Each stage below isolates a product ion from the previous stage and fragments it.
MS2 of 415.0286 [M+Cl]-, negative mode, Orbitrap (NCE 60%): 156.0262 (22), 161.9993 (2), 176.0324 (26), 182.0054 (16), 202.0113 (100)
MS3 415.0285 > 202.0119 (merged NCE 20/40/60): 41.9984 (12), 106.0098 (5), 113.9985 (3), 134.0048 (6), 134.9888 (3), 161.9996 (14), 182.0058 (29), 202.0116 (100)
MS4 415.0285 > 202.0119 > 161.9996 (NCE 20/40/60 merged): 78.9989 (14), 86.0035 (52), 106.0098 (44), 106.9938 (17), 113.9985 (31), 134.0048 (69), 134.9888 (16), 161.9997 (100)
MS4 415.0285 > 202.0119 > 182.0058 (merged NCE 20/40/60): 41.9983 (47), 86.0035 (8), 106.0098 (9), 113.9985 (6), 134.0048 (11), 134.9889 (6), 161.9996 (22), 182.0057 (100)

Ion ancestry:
C15H10ClF6N2O3- -(C7H7ClF3NO)-> C8H3F3NO2- -(F2H2)-> C8HFNO2-
C15H10ClF6N2O3- -(C7H7ClF3NO)-> C8H3F3NO2- -(FH)-> C8H2F2NO2-
1. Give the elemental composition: C15H10F6N2O3
2. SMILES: O=C(Nc1cc(C(F)(F)F)ccc1O)Nc1cc(C(F)(F)F)ccc1O
